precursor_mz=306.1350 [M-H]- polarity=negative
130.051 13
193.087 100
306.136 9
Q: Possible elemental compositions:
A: C16H21NO5 (+1.0 ppm), C7H20F3N7OS (+6.7 ppm), C20H21NS (+9.1 ppm); 25 CHNOPSFCl formulas within 10 ppm
Q: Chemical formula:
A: C16H21NO5
Q: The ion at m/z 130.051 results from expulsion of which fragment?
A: C11H12O2
Q: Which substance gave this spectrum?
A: 4-[3-(4-ethoxyphenyl)propanoyl]morpholine-3-carboxylic acid
Q: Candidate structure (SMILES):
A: CCOc1ccc(CCC(=O)N2CCOCC2C(=O)O)cc1
Q: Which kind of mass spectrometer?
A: Bruker timsTOF Pro 2
Q: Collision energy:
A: 20 eV
Q: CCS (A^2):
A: 181.1
